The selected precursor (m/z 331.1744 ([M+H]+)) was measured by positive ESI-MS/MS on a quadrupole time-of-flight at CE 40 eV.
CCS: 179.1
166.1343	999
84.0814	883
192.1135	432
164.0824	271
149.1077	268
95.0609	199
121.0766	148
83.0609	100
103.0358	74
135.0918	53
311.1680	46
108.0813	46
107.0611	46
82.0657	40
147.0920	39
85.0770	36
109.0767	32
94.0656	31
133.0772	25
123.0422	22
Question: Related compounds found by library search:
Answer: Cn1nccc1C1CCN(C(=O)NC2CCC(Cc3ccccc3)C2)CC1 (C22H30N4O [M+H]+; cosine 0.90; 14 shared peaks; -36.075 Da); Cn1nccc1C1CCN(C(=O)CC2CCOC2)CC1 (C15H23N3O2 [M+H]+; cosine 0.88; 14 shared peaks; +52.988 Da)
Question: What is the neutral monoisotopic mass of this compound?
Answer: 330.1667
Question: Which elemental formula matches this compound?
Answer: C15H21F3N4O
Question: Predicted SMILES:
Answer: Cn1nccc1C1CCN(C(=O)NCC2(C(F)(F)F)CC2)CC1
